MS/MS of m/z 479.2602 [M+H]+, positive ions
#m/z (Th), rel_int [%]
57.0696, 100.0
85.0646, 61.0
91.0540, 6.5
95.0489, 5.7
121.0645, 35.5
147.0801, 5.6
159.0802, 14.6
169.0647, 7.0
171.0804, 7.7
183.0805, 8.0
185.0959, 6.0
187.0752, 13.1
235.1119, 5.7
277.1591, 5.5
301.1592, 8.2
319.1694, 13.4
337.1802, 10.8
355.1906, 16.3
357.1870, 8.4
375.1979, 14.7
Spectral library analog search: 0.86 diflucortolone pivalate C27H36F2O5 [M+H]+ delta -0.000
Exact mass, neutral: 478.2531
Formulas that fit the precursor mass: C25H38F4O2S (+0.1 ppm), C27H36F2O5 (-0.3 ppm), C23H32F6N4 (-0.4 ppm), C18H38F4N6S2 (-1.3 ppm), C14H36ClFN10O5 (-2.8 ppm); 85 CHNOPSFCl formulas within 5 ppm
What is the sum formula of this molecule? C27H36F2O5
Which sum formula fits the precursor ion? C27H37F2O5+
Can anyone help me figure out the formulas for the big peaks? 121.0645 C8H9O+, 85.0646 C5H9O+, 57.0696 C4H9+
Which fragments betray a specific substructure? 57.0696 = butyl cation
SMILES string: CCCCC(=O)OCC(=O)C1C(C)CC2C3CC(F)C4=CC(=O)C=CC4(C)C3(F)C(O)CC21C
Identity: diflucortolone valerate
Instrument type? Orbitrap ID-X, MSn scans merged into one pseudo-MS2
CE: merged NCE 15/20/40/60
